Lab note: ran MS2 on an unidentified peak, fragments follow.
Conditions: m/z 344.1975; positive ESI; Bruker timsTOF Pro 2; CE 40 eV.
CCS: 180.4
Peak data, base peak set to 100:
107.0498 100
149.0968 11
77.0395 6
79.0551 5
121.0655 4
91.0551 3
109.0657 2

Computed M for [M+H]+: 344.1975 - 1.0073 = 343.1902
Candidate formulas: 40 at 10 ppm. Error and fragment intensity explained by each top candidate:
C12H25N9OS -0.2 ppm, 100%
C16H26FN3O4 -1.5 ppm, 100%
C19H25N3O3 +1.8 ppm, 100%
C15H21N9O +9.7 ppm, 100%
C24H25NO -9.9 ppm, 100%
Peak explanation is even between C19H25N3O3 and C15H21N9O. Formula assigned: C19H25N3O3 (+1.8 ppm, RDBE 9).
Observed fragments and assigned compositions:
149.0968 C10H13O+, loss of C9H13N3O2
121.0655 C8H9O+, loss of C11H17N3O2
107.0498 C7H7O+, loss of C12H19N3O2
79.0551 C6H7+, loss of C13H19N3O3
77.0395 C6H5+, loss of C13H21N3O3; phenyl
With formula C19H25N3O3, the structure that explains the spectrum is c1ccc(CN2CC3COCC3(c3nnc(C)o3)C2)c(OC(C)C)c1.
A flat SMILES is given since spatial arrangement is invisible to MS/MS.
